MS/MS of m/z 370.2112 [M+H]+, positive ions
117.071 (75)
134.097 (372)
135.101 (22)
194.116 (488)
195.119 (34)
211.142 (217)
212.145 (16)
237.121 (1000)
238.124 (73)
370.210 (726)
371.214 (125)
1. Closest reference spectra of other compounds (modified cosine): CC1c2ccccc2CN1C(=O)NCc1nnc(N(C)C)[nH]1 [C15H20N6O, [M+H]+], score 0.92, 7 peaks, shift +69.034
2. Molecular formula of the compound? C19H26F3N3O
3. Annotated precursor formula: C19H27F3N3O+
4. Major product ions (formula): 237.121 C10H16F3N2O+, 211.142 C9H18F3N2+, 194.116 C9H15F3N+
5. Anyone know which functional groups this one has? tertiary amine, urea, benzene ring, piperidine, trifluoromethyl
6. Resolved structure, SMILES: O=C(NCCC1CCN(CC(F)(F)F)CC1)NC1Cc2ccccc2C1
7. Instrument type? Bruker timsTOF Pro 2
8. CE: 20 eV
9. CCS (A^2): 184.1
